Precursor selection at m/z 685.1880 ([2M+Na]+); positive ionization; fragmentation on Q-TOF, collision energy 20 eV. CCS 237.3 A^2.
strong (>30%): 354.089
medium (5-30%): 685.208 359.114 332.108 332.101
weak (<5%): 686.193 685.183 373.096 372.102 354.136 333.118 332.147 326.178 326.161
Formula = C16H17N3O3S
